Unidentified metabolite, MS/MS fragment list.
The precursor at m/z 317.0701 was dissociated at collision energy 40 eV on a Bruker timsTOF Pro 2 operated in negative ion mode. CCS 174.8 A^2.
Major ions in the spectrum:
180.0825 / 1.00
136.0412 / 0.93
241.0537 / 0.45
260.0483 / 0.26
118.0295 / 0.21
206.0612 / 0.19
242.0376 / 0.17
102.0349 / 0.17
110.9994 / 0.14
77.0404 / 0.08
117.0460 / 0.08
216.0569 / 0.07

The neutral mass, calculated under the [M-H]- assumption, is 317.0701 + 1.0073 = 318.0774 Da.
Mass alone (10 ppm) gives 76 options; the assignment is C16H15ClN2O3, error +0.8 ppm, RDBE 10.
Breaking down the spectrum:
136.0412 C7H6NO2-, loss of C9H8ClNO
118.0295 C7H4NO-, loss of C9H10ClNO2
110.9994 C6H4Cl-, loss of C10H10N2O3
102.0349 C7H4N-, loss of C9H10ClNO3
77.0404 C6H5-, loss of C10H9ClN2O3
The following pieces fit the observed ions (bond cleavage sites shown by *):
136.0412 *Oc1ccccc1C(N)=O
118.0295 *c1ccccc1C(N)=O
110.9994 *c1cccc(Cl)c1
102.0349 *NCc1cccc(*)c1
In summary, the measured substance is NC(=O)c1ccccc1OCC(=O)NCc1cccc(Cl)c1, of composition C16H15ClN2O3.
